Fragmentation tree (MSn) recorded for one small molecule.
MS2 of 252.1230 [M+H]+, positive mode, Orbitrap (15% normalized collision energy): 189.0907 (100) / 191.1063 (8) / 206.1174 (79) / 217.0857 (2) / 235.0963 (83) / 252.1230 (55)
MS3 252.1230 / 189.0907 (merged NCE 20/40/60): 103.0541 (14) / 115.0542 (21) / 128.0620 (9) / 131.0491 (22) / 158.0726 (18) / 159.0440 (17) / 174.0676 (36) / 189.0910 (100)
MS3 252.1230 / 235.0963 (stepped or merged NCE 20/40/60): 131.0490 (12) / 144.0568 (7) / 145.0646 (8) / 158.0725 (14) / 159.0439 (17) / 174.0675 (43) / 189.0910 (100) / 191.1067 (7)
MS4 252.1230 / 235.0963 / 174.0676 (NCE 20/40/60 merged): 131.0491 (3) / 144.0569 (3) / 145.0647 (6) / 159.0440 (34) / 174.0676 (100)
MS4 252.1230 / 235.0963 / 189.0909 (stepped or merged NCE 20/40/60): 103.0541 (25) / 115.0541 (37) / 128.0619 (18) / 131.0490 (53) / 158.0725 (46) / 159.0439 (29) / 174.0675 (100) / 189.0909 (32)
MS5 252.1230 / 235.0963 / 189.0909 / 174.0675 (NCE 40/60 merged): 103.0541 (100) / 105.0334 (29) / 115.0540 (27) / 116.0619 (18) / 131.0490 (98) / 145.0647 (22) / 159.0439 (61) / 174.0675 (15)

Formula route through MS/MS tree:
C13H18NO4+, minus CH5NO2 gives C12H13O2+
C13H18NO4+, minus H3N gives C13H15O4+, minus C2H5O2 gives C11H10O2+
C13H18NO4+, minus H3N gives C13H15O4+, minus CH2O2 gives C12H13O2+, minus CH3 gives C11H10O2+
Q: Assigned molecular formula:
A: C13H17NO4
Q: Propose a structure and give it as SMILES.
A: COc1ccc(OC)c2c1CCC(N)(C(=O)O)C2
